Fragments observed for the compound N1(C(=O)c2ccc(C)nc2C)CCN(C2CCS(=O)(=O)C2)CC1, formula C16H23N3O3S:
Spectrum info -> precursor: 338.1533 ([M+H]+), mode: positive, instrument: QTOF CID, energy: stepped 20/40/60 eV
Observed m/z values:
338.155;100 <C16H24N3O3S+>|281.096;9 <C13H17N2O3S+>|246.161;7 <C14H20N3O+>|189.103;4 <C11H13N2O+>|177.103;4 <C10H13N2O+>|136.077;13 <C8H10NO+>|134.061;36 <C8H8NO+>|106.066;22 <C7H8N+>|79.056;2 <C6H7+>|77.040;3 <C6H5+>
